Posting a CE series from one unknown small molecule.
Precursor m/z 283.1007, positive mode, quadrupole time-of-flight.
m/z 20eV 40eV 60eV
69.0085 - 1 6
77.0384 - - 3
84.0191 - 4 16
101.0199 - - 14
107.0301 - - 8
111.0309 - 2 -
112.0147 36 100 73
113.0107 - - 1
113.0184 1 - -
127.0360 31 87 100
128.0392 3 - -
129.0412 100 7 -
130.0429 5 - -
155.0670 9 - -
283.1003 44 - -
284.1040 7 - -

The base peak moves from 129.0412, C3H5N4O2+, at the lowest energy to 127.0360, C7H5F2+, at the highest.
1. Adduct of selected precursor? [M+H]+
2. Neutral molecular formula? C12H12F2N4O2
3. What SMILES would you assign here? CC(Cc1c(F)cccc1F)NC(=O)c1nc(=O)[nH][nH]1
4. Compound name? N-[1-(2,6-difluorophenyl)propan-2-yl]-5-oxo-2,5-dihydro-1H-1,2,4-triazole-3-carboxamide
